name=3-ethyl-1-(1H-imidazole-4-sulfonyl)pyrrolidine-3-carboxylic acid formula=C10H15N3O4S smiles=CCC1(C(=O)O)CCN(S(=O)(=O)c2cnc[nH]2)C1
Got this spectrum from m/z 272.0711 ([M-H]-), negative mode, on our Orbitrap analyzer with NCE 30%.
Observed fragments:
{"Mz": [67.0296, 77.9650, 129.9838, 130.9915, 146.0023, 228.0805, 272.0704], "intensity": [5, 3, 3, 3, 81, 100, 35]}
